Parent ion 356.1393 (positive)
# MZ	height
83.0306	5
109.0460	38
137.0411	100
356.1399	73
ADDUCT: [M+H]+
FORMULA: C17H17F4N3O
SMILES: Cc1cc(C(=O)N2CCCC(c3ncc(C(F)(F)F)[nH]3)C2)ccc1F
INSTRUMENT: Bruker timsTOF Pro 2
COLLISION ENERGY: 20/40/60 eV combined
CCS: 178.9
